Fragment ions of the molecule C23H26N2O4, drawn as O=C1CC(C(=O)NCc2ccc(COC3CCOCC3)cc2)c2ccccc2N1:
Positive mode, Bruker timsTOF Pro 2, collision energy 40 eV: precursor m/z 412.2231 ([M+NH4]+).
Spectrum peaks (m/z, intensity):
>30% | 119.073 [C8H9N+] / 120.080 [C8H10N+] / 146.059 [C9H8NO+]
5-30% | 91.055 [C7H7+] / 117.068 [C9H9+] / 293.120 / 294.129
